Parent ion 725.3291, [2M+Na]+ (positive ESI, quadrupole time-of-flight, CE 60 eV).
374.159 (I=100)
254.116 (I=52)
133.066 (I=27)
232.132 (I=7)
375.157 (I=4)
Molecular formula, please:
C19H21N5O2
Annotate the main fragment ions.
374.159 C19H21N5NaO2+, 254.116 C14H17NNaO2+, 133.066 C9H9O+
Any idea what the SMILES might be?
COC1CC(c2nnc3cnccn23)N(Cc2ccc3c(c2)CCO3)C1
Structure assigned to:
(2S,4R)-1-[(2,3-dihydro-1-benzofuran-5-yl)methyl]-4-methoxy-2-{[1,2,4]triazolo[4,3-a]pyrazin-3-yl}pyrrolidine
